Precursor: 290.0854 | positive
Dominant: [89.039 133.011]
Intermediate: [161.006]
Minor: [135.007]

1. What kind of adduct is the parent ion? [M+H]+
2. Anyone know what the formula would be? C15H15NO3S
3. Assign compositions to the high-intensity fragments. 161.006 C9H5OS+, 133.011 C8H5S+
4. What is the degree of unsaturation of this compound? 9
5. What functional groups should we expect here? ester; amide; methoxy; benzene ring; pyrrolidine; thiophene
6. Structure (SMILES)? COC(=O)C1CCCN1C(=O)c1ccc2sccc2c1
7. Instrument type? Bruker timsTOF Pro 2
8. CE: 60 eV
9. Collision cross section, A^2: 164.3
